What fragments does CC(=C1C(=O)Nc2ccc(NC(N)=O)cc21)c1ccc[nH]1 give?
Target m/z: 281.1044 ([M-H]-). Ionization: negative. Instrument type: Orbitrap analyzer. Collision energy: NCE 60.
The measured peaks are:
> 30 %: m/z 41.998 [CNO-],66.034 [C4H4N-],147.056 [C8H7N2O-]
5–30 %: m/z 171.056 [C10H7N2O-],196.088 [C12H10N3-]
≤ 5 %: m/z 90.034 [C6H4N-],131.037
